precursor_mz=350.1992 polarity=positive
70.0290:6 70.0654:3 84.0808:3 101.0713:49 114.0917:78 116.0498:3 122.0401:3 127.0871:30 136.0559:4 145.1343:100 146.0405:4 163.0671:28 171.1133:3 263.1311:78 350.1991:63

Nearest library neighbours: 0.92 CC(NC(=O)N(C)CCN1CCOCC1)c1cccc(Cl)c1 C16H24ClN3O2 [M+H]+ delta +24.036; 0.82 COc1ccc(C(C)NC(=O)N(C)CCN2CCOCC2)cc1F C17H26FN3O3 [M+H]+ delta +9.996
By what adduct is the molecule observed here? [M+H]+
From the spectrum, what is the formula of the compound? C17H24FN5O2
Give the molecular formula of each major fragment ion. 263.1311 C13H16FN4O+; 145.1343 C7H17N2O+; 114.0917 C6H12NO+
Functional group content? tertiary amine, aniline nitrogen, nitrile, urea, benzene ring, morpholine, aryl fluoride
Compound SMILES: CN(CCN1CCOCC1)C(=O)NCCNc1cccc(F)c1C#N
MS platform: Bruker timsTOF Pro 2
Energy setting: stepped 20/40/60 eV
CCS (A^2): 178.7
